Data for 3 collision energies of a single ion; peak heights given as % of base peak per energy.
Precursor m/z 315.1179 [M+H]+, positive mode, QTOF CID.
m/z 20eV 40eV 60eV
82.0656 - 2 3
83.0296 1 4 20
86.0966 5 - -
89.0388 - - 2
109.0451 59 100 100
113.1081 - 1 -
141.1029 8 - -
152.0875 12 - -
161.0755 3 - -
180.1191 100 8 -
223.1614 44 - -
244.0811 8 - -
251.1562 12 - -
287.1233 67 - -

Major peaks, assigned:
287.1233 C13H20FN2O2S+, 109.0451 C7H6F+
Neutral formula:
C14H19FN2O3S
SMILES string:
CCC1C(=O)NCCCN1S(=O)(=O)Cc1cccc(F)c1
